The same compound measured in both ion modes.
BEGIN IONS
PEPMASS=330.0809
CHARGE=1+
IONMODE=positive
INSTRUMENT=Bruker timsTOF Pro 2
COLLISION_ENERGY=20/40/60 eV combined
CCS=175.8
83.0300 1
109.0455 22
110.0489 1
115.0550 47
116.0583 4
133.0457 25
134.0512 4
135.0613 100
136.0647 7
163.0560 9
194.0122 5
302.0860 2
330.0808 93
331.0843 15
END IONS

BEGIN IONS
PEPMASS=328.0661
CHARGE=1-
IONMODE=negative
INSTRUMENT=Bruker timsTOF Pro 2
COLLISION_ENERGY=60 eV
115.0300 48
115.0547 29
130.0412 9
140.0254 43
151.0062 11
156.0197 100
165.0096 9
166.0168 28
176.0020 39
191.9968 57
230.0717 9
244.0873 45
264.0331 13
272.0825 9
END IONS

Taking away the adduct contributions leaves 329.0736 from 330.0809 as [M+H]+, 329.0734 from 328.0661 as [M-H]-.
FORMULA: C17H13ClFN3O
FRAGMENTS: from the [M-H]- precursor, 244.0873 C16H10N3-, 191.9968 C8H3ClN3O-, 156.0197 C8H2N3O-, 140.0254 C8H2N3-, 115.0300 C7H3N2-
SMILES: O=C(Nc1nc2c(Cl)cccc2[nH]1)C1(c2ccccc2F)CC1
